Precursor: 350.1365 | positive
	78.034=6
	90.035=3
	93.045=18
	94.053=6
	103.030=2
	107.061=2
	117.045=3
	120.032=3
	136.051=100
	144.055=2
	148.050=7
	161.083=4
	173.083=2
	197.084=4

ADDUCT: [M+H]+
FORMULA: C17H15N7O2
FRAGMENTS: 197.084 C11H9N4+, 161.083 C8H9N4+, 148.050 C7H6N3O+, 136.051 C6H6N3O+
SMILES: O=C(CCn1nc2ccccn2c1=O)Nc1ccc(-n2nccn2)cc1
INSTRUMENT: Bruker timsTOF Pro 2
COLLISION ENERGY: 60 eV
CCS: 186.2
